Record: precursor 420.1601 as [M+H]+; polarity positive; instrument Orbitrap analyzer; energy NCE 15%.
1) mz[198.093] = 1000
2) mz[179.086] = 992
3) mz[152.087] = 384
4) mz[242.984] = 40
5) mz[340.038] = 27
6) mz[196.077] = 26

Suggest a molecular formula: C25H22FNO4
Main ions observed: 198.093 C10H13FNO2+, 179.086 C14H11+, 152.087 C9H11FN+
Any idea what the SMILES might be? C(=O)(O)C(C)(Cc1ccccc1F)NC(=O)OCC1c2ccccc2-c2ccccc21
